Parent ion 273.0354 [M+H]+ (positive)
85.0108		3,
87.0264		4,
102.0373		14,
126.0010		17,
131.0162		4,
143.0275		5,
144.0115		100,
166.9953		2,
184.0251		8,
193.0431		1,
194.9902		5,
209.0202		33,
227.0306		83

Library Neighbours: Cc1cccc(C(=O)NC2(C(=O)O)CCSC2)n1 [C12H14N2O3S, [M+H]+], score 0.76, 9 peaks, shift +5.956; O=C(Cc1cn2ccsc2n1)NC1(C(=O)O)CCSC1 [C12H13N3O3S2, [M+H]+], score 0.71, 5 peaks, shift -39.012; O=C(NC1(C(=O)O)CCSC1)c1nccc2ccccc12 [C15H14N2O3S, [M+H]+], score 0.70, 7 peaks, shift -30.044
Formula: C10H12N2O3S2
Groups: carboxylic acid, amide, thioether, thiazole
Smiles: Cc1nc(C(=O)NC2(C(=O)O)CCSC2)cs1
Name: 3-(2-Methylthiazole-4-carboxamido)tetrahydrothiophene-3-carboxylic acid
Instrument: Orbitrap ID-X
Collision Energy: NCE 30
